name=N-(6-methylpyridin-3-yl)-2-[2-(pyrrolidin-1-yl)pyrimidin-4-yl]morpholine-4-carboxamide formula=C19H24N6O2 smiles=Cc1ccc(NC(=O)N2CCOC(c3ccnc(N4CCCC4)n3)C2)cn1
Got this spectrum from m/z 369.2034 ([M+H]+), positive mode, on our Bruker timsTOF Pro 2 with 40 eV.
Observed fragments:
≤ 5 % at m/z 192.1133 [C10H14N3O+],178.0975 [C9H12N3O+],86.0619 [C4H8NO+],163.1113,137.0581,134.0475,164.1260.
5–30 % at m/z 164.1180 [C9H14N3+],180.1168.
> 30 % at m/z 135.0560 [C7H7N2O+],235.1569 [C12H19N4O+].
CCS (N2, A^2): 184.8
